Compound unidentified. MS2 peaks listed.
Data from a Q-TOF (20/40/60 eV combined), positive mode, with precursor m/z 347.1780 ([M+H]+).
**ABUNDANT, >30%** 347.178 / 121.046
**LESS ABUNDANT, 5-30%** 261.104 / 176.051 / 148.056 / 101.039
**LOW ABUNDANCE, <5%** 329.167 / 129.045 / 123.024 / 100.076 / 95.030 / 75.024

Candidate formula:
C19H23FN2O3
Detected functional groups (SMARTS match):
alcohol, tertiary amine, benzene ring, morpholine, aryl fluoride
Proposed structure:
OC1CCCC1C1COCCN1Cc1coc(-c2ccc(F)cc2)n1
